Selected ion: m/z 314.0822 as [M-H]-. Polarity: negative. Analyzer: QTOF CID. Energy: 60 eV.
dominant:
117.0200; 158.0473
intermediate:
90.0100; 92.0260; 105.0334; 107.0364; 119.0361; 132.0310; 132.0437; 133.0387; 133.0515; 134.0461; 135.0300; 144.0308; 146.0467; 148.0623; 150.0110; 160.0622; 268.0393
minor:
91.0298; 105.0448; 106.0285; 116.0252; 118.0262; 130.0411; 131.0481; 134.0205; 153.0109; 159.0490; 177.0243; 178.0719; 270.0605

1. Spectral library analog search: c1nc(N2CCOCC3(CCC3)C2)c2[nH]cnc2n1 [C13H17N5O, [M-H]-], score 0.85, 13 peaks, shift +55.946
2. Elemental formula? C15H14ClN5O
3. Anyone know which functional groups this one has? benzene ring; morpholine; pyrazole; pyrimidine; aryl chloride
4. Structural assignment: Clc1ccc(C2CN(c3ncnc4[nH]ncc34)CCO2)cc1
